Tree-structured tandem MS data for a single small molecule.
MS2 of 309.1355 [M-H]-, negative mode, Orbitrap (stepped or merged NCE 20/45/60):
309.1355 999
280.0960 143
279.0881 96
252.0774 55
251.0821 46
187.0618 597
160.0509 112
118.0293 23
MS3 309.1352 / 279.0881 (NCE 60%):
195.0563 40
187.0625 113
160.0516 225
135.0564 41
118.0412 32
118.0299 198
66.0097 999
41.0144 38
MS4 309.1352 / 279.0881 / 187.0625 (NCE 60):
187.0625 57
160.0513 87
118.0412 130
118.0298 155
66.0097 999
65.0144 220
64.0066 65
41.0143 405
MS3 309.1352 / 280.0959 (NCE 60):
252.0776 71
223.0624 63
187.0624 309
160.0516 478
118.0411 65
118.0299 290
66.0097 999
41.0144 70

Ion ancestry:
C17H17N4O2-, minus C2H6 gives C15H11N4O2-, minus C6H4O gives C9H7N4O-
C17H17N4O2-, minus C2H5 gives C15H12N4O2-
1. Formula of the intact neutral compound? C17H18N4O2
2. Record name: 9-(4-ethoxyphenyl)-5,6,7,9-tetrahydro[1,2,4]triazolo[5,1-b]quinazolin-8(4H)-one
3. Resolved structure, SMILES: CCOc1ccc(C2C3=C(CCCC3=O)Nc3ncnn32)cc1
